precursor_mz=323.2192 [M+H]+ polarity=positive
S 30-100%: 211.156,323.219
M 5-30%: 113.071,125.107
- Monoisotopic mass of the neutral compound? 322.2117
- Chemical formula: C15H26N6O2
- Write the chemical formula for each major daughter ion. 211.156 C10H19N4O+, 125.107 C7H13N2+, 113.071 C5H9N2O+
- Which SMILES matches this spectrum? CC(C)c1nc(CN2CCN(CCN3CCNC3=O)CC2)no1
- Instrument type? Orbitrap ID-X
- Energy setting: NCE 20%
